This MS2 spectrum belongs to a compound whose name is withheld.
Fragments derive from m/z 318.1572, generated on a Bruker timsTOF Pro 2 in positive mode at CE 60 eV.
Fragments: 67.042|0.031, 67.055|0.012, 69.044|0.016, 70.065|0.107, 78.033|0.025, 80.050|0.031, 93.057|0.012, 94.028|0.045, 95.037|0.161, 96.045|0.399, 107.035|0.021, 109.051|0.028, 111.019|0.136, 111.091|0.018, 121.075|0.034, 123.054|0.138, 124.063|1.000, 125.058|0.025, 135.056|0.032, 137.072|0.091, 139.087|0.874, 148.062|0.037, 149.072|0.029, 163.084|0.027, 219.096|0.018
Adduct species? [M+K]+
PRECURSOR_FORMULA: C15H25KN3O2+
Q: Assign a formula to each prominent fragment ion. 124.063 C6H8N2O+, 96.045 C5H6NO+, 95.037 C5H5NO+
If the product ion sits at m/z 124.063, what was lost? C9H17KNO
Which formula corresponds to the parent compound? C15H25N3O2
List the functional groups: alcohol; tertiary amine; piperidine; pyrazole
Connectivity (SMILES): OC(CN1CCCC2(CCOCC2)C1)Cn1cccn1
